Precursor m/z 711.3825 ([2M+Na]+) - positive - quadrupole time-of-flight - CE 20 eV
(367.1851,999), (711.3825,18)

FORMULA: C17H24N6O2
